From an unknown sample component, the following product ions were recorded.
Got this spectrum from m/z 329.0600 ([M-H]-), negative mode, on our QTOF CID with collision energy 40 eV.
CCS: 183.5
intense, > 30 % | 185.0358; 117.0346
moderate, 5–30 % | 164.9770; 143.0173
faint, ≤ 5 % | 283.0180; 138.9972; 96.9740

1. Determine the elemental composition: C16H14N2O4S
2. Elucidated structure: c1c(C(=O)Nc2nc(CC(=O)OCC)cs2)oc2ccccc12
3. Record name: ethyl 2-[2-(1-benzofuran-2-amido)-1,3-thiazol-4-yl]acetate
